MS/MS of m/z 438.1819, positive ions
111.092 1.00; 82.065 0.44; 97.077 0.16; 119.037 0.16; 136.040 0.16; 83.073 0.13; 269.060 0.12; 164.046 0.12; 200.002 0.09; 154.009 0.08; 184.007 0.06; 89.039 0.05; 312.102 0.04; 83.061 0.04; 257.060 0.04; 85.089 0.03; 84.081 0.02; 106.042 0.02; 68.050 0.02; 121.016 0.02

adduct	[M+H]+
candidate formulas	C18H29ClF5NO3 (-2.3 ppm), C19H27N5O5S (+3.1 ppm), C14H28N7O7P (-9.5 ppm); 171 CHNOPSFCl formulas within 10 ppm
formula	C19H27N5O5S
groups	tertiary amine; nitro; sulfonamide; benzene ring
smiles	Cc1cc(S(=O)(=O)N2CCCN(Cc3noc(C(C)(C)C)n3)CC2)ccc1[N+](=O)[O-]
instrument	Bruker timsTOF Pro 2
collision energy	60 eV
ccs	210.2
